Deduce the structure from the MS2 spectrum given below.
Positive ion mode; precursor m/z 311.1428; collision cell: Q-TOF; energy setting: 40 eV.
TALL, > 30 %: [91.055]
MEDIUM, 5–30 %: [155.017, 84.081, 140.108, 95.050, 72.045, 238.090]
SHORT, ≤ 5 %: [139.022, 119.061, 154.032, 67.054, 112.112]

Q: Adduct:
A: [M+H]+
Q: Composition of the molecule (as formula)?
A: C15H22N2O3S
Q: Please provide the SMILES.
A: C1(NS(=O)(=O)c2ccc(C)cc2)(C(=O)NCC)CCCC1
